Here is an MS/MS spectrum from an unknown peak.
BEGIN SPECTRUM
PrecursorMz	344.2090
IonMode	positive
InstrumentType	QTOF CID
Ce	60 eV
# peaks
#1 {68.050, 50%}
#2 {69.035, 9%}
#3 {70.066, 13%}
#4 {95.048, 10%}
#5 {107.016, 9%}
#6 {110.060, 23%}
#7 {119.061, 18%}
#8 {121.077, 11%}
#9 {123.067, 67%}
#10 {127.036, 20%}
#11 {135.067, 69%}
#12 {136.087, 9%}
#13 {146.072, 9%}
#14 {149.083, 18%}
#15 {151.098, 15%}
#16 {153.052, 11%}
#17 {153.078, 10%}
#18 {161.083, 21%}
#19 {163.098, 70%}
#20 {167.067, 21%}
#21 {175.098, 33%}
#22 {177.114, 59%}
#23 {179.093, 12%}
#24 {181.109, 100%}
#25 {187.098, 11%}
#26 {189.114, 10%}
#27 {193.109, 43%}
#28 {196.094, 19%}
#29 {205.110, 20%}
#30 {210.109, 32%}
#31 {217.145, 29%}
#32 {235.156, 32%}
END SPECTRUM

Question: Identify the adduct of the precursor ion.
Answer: [M+H]+
Question: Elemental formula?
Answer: C18H25N5O2
Question: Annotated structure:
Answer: Cc1noc(C)c1COC1CCN(c2cc(NCC3CC3)ncn2)C1
Question: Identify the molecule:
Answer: N-(cyclopropylmethyl)-6-{3-[(3,5-dimethyl-1,2-oxazol-4-yl)methoxy]pyrrolidin-1-yl}pyrimidin-4-amine
